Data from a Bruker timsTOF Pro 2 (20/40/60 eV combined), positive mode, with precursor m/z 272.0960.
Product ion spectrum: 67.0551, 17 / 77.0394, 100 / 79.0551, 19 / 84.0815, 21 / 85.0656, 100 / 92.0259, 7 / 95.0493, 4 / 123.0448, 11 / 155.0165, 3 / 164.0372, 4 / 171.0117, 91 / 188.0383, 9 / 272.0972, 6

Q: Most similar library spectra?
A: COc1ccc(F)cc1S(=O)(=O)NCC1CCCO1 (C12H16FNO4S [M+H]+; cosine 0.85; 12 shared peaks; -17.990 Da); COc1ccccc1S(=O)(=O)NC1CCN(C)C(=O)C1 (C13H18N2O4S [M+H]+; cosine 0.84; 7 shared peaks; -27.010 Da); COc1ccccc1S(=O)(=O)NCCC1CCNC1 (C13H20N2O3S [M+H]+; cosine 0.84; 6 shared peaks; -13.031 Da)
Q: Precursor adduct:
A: [M+H]+
Q: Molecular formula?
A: C12H17NO4S
Q: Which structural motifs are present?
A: methoxy, sulfonamide, benzene ring
Q: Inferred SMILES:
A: COc1ccccc1S(=O)(=O)NC1CCCOC1
